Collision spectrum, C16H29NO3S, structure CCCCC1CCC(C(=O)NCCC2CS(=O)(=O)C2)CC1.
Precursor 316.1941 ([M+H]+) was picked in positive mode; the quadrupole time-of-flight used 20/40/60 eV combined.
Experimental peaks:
Intense, above 30% of base peak: m/z 316.1949 / 139.1487 / 97.1016 / 83.0863
Moderate, 5-30%: m/z 167.1436 / 150.0590 / 81.0707 / 69.0708
Faint, below 5%: m/z 133.0321
